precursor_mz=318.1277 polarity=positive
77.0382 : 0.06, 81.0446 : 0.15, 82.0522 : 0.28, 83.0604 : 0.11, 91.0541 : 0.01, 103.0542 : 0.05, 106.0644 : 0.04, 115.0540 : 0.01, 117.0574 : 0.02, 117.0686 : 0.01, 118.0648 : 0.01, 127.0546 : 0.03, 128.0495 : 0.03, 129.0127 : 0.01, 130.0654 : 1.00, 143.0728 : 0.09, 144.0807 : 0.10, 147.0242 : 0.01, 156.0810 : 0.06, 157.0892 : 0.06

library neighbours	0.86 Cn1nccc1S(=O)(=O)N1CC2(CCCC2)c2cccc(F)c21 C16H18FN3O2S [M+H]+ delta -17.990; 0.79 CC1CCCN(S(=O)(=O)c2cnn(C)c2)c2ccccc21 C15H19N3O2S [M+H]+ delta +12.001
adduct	[M+H]+
neutral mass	317.1198
formula	C16H19N3O2S
fragments	144.0807 C10H10N+, 130.0654 C9H8N+, 83.0604 C4H7N2+, 82.0522 C4H6N2+, 81.0446 C4H5N2+
smiles	c1c(S(=O)(=O)N2CC3(CCCC3)c3ccccc32)cnn1C
instrument	Bruker timsTOF Pro 2
collision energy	60 eV
ccs	176.0
